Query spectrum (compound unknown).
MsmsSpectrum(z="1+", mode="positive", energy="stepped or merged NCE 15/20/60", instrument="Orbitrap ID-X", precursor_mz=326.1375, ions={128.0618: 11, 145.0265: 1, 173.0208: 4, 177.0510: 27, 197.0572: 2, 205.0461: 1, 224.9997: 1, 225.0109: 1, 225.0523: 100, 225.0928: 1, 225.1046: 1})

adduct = [M+H]+
formula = C17H18F3NO2
smiles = c1cc(-c2cccc(C(F)(F)F)c2)oc1CNCC1CCCO1
